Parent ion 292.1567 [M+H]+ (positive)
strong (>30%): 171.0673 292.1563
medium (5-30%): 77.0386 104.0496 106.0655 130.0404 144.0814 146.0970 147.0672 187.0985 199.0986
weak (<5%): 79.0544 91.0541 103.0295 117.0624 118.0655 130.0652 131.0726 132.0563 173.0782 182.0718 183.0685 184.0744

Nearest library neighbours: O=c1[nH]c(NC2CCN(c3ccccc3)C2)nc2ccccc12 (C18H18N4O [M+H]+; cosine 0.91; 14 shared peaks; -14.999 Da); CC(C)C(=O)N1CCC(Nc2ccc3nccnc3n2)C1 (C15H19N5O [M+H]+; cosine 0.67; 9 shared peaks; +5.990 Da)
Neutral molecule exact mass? 291.1484
Assigned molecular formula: C17H17N5
Sum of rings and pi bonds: 12
Annotated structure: c1ccc(N2CCC(Nc3ccc4nccnc4n3)C2)cc1
Substance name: 1-phenyl-N-{pyrido[2,3-b]pyrazin-6-yl}pyrrolidin-3-amine
Instrument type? Bruker timsTOF Pro 2
Energy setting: 20/40/60 eV combined
Collision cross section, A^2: 164.3
